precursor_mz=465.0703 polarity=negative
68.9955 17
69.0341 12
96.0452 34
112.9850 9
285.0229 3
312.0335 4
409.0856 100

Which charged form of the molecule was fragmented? [M+Cl]-. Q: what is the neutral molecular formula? C21H17ClF2N4O2. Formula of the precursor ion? C21H17Cl2F2N4O2-. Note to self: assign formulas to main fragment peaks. 409.0856 C21H15ClFN4O2-; 96.0452 C5H6NO-; 69.0341 C4H5O-. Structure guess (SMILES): C1CN(c2ncnc3c(F)c(-c4c(O)cccc4F)c(Cl)cc23)CCN1C(=O)C=C. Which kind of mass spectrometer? Orbitrap ID-X, MSn scans merged into one pseudo-MS2. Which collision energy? merged NCE 15/20/40/60.
